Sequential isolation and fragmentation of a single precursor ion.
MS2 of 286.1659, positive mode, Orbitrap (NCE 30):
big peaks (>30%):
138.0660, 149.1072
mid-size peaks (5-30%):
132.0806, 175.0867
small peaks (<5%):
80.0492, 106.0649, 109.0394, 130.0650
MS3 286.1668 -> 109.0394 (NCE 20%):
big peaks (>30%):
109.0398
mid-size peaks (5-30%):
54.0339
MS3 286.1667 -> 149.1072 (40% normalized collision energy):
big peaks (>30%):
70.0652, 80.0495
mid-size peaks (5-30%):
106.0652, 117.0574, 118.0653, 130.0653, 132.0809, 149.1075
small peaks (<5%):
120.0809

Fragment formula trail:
C15H20N5O+ -(C10H15N3)-> C5H5N2O+
C15H20N5O+ -(C6H7N3O)-> C9H13N2+
The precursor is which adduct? [M+H]+. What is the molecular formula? C15H19N5O. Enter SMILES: Cc1cc(NC(=O)N2CCCC2c2cccnc2)n(C)n1.
